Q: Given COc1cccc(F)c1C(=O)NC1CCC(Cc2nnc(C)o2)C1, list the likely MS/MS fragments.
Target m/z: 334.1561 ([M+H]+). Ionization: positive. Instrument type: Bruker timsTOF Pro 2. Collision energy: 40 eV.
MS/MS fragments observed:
    [165.102,3] (C9H13N2O+)
    [153.035,100] (C8H6FO2+)
    [138.012,7]
    [110.017,4]
Ion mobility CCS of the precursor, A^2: 171.1
